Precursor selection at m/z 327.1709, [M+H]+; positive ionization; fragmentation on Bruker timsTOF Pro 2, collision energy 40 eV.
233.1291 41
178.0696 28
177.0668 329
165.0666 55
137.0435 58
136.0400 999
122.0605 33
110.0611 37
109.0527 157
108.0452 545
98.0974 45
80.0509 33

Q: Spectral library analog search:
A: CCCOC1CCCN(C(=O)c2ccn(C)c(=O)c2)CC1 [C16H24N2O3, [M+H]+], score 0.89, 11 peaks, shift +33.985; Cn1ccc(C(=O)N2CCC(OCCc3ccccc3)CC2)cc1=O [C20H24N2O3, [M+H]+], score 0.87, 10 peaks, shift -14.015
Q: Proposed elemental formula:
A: C19H22N2O3
Q: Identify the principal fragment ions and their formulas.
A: 233.1291 C13H17N2O2+; 177.0668 C9H9N2O2+; 165.0666 C8H9N2O2+; 136.0400 C7H6NO2+; 110.0611 C6H8NO+; 109.0527 C6H7NO+; 108.0452 C6H6NO+; 98.0974 C6H12N+
Q: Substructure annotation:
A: amide, benzene ring, pyridine, piperidine
Q: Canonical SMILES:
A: Cc1cc(C(=O)N2CCCC(COc3ccccc3)C2)cc(O)n1
